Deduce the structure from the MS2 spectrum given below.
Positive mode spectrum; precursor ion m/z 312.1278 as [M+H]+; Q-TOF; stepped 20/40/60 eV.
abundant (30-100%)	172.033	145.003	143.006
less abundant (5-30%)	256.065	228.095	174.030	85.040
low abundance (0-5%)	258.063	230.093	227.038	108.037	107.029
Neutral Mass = 311.1201
Fragments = 256.065 C11H12ClFN3O+, 228.095 C12H16ClFN+, 172.033 C8H8ClFN+, 143.006 C7H5ClF+, 107.029 C7H4F+, 85.040 C3H5N2O+
Formula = C15H19ClFN3O
Groups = tertiary amine, benzene ring, aryl fluoride, aryl chloride
Smiles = Cc1nnc(CN(Cc2ccc(Cl)cc2F)C(C)(C)C)o1
